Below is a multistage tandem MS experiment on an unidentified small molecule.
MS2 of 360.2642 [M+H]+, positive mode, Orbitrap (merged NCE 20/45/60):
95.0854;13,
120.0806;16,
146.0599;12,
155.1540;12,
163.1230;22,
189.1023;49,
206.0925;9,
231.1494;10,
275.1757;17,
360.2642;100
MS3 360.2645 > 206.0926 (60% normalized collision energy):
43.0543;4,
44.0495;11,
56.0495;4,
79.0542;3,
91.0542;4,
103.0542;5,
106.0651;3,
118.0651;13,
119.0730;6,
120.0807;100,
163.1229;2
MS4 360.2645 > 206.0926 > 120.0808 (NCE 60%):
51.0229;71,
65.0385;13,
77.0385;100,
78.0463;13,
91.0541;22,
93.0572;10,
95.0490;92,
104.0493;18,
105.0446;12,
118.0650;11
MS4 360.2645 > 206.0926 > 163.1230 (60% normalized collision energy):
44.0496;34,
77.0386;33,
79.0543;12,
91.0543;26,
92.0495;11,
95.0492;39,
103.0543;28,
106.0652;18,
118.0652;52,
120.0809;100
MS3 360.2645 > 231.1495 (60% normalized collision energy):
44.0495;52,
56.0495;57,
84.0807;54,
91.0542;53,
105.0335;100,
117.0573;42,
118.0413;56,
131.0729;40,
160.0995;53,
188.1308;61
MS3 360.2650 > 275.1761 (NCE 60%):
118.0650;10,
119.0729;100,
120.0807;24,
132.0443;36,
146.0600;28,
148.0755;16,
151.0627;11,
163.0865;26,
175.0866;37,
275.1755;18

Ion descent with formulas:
C21H34N3O2+ -(C7H15NO)-> C14H19N2O+
C21H34N3O2+ -(C5H11N)-> C16H23N2O2+
Formula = C21H33N3O2
Smiles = C1(CNC(=O)c2ccc(N3CCN(C(C)C)CC3)cc2)CCCCC1O
